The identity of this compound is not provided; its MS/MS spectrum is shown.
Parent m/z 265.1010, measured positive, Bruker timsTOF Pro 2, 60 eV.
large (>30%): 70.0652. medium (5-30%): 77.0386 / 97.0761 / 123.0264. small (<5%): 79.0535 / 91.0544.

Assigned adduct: [M+H]+. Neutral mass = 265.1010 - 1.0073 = 264.0937 Da.
With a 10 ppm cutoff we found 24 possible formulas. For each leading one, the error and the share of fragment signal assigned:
C13H16N2O2S +1.8 ppm, 100%
C10H17FN2O3S -2.5 ppm, 100%
C8H17ClN6S +5.0 ppm, 100%
C10H14F2N2O4 +5.9 ppm, 100%
C10H15ClF2N4 -6.1 ppm, 100%
Peak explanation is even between C13H16N2O2S and C8H17ClN6S. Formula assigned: C13H16N2O2S (+1.8 ppm, RDBE 7).
Assigned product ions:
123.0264 C7H7S+, loss of C6H10N2O2
97.0761 C5H9N2+, loss of C8H8O2S
79.0535 C6H7+, loss of C7H10N2O2S
77.0386 C6H5+, loss of C7H12N2O2S; phenyl
70.0652 C4H8N+, loss of C9H9NO2S
The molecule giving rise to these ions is O=C(CSc1ccccc1)NC1CCCNC1=O (C13H16N2O2S).
